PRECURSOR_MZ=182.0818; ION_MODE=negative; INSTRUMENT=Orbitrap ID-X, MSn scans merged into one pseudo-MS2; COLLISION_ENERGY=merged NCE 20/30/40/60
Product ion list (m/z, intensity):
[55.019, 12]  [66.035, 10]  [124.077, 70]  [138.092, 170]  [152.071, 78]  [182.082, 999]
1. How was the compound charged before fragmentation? [M-H]-
2. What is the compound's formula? C9H13NO3
3. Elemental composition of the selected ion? C9H12NO3-
4. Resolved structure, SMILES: O=C(O)C1CC(=O)N(CC2CC2)C1
